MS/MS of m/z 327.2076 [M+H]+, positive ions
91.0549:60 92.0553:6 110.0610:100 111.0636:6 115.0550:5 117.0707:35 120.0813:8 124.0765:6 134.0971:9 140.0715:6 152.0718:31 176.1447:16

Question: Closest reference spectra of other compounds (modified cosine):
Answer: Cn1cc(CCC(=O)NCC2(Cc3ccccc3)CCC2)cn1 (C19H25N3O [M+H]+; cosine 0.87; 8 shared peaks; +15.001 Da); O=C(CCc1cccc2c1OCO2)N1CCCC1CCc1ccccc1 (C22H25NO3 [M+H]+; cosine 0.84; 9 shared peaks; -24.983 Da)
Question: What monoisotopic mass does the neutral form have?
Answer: 326.1994
Question: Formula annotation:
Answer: C20H26N2O2
Question: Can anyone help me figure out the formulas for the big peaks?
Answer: 176.1447 C12H18N+; 152.0718 C8H10NO2+; 140.0715 C7H10NO2+; 134.0971 C9H12N+; 120.0813 C8H10N+; 117.0707 C9H9+; 110.0610 C6H8NO+; 91.0549 C7H7+
Question: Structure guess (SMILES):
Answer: Cc1noc(C)c1CCC(=O)N1CC(c2ccccc2)(C(C)C)C1
Question: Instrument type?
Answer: Bruker timsTOF Pro 2
Question: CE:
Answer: 40 eV
Question: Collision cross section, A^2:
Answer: 182.7
